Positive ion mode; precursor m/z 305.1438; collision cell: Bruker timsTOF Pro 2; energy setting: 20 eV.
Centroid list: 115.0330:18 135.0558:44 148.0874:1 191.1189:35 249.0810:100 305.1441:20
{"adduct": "[M+H]+", "formula": "C15H20N4OS", "smiles": "CN(C(=O)c1cc(C2CC2)n(C(C)(C)C)n1)c1nccs1"}
